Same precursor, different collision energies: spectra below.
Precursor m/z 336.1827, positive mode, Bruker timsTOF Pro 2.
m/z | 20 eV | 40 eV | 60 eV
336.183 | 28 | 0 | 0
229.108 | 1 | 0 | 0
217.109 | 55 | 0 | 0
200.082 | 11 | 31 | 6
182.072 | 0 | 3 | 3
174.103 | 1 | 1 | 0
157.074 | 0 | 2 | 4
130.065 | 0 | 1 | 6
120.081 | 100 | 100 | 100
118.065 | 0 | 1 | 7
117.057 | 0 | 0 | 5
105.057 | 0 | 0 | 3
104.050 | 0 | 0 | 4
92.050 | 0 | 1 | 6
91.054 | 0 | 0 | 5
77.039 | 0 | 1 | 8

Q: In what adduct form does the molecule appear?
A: [M+H]+
Q: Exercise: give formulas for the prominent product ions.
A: 217.109 C11H13N4O+, 200.082 C11H10N3O+, 120.081 C8H10N+
Q: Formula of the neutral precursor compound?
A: C19H21N5O
Q: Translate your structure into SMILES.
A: c1cc(CCNC(=O)Nc2nn(C)cc2-c2ccccc2)c(C)cn1
Q: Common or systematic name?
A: 3-(1-methyl-4-phenyl-1H-pyrazol-3-yl)-1-[2-(3-methylpyridin-4-yl)ethyl]urea
